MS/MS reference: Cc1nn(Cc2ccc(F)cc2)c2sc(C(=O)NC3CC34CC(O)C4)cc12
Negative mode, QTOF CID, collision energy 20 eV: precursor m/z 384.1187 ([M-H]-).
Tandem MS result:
intense, >30%: 245.0560 [C13H10FN2S-] / 384.1202 [C20H19FN3O2S-]
moderate, 5-30%: 138.0562 [C7H8NO2-]
faint, <5%: 94.0303 [C5H4NO-] / 136.0098 [C6H4N2S-] / 288.0612 [C14H11FN3OS-] / 314.0763 [C16H13FN3OS-]
